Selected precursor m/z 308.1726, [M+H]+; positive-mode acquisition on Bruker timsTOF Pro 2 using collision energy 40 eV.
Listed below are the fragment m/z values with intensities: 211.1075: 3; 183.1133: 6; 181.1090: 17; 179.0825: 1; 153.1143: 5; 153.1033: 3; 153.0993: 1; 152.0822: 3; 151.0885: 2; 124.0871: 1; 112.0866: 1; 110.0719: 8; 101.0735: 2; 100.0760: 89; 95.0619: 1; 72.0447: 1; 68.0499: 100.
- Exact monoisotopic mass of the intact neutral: 307.1644
- Parent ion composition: C14H22N5O3+
- For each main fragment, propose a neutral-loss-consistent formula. 183.1133 C9H15N2O2+, 181.1090 C8H13N4O+, 110.0719 C5H8N3+, 100.0760 C5H10NO+, 68.0499 C4H6N+
- Determine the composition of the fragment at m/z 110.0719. C5H8N3+
- For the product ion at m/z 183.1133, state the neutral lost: C5H7N3O
- Molecular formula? C14H21N5O3
- Total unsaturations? 7
- Which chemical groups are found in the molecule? amide; lactam; methoxy; secondary amine; piperazine; pyrrolidine; pyrazole
- Elucidated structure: COC1CNC(C(=O)N2CCN(c3cnn(C)c3)C(=O)C2)C1
